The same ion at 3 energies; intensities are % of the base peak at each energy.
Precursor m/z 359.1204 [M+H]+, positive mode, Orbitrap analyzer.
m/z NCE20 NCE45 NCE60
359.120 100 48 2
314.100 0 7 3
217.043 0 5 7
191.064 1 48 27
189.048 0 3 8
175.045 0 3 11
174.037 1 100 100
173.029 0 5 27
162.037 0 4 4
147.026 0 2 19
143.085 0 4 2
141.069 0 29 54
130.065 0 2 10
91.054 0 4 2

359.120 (C22H19N2OS+) is most intense at low collision energy but is overtaken by 174.037 (C10H8NS+) at high collision energy.
FRAGMENTS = 191.064 C10H11N2S+, 175.045 C10H9NS+, 174.037 C10H8NS+, 173.029 C10H7NS+, 141.069 C11H9+
FORMULA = C22H18N2OS
SMILES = O=C(Cc1cccc2ccccc12)NCc1cncc(-c2ccsc2)c1
